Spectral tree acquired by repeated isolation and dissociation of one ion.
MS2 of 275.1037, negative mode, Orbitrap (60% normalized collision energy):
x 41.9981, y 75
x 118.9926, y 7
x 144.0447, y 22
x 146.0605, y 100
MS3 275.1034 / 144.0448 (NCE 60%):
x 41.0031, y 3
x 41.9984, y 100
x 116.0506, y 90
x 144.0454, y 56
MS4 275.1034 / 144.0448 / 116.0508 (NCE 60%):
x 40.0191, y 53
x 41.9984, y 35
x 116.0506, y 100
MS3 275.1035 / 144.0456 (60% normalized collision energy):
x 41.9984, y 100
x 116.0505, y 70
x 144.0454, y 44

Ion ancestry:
C14H15N2O4-, minus C5H9NO3 gives C9H6NO-, minus CO gives C8H6N-
adduct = [M-H]-
formula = C14H16N2O4
smiles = O=C(O)CCCNC(=O)c1ccc2c(c1)CCC(=O)N2
